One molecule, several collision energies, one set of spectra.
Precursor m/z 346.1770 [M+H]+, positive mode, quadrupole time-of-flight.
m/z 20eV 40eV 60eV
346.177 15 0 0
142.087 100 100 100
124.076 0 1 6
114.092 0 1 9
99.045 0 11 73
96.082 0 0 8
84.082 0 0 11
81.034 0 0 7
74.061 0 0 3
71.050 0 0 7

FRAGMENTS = 142.087 C7H12NO2+, 99.045 C5H7O2+, 84.082 C5H10N+
FORMULA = C18H23N3O4
SMILES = CC1(C)C(=O)Nc2ccccc2N1C(=O)CN1CCCC(C(=O)O)C1
